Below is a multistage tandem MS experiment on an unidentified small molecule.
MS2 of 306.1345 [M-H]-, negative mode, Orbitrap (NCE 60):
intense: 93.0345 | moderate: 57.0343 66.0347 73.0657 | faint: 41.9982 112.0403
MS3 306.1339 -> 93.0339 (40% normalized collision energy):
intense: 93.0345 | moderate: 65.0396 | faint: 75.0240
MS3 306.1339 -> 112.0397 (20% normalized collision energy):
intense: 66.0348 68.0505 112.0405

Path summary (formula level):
C16H20NO5- -(C10H15NO4)-> C6H5O-
C16H20NO5- -(C11H14O3)-> C5H6NO2-
Formula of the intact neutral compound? C16H21NO5
Propose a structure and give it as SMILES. CC(C)(C)OC(=O)N1CC(Oc2ccccc2)CC1C(=O)O
